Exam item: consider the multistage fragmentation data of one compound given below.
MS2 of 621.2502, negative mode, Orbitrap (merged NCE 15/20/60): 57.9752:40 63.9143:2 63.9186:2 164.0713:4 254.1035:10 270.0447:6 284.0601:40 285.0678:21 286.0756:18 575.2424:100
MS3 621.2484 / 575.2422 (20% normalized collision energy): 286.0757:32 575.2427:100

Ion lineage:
C31H37N6O6S-, minus CH2O2 gives C30H35N6O4S-
Q: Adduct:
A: [M+HCOO]-
Q: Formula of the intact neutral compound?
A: C30H36N6O4S
Q: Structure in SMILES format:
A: CCOC(=O)c1cccc(NC(=O)CCCCCCCSc2nnc(Cc3nn(C)c(=O)c4ccccc34)n2C)c1
Q: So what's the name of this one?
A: IL-15-IN-1
